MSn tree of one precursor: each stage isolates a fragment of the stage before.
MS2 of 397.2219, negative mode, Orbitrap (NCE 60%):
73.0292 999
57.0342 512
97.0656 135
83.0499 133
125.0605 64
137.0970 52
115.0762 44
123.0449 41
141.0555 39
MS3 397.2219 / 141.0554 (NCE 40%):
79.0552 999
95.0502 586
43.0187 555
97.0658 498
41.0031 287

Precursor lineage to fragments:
C21H33O7-, minus C14H24O4 gives C7H9O3-
How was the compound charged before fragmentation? [M-H]-. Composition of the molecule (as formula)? C21H34O7. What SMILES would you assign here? CCC(CC1CCC(C(C)C(=O)O)O1)OC(=O)C(C)C1CCC(CC(C)=O)O1.
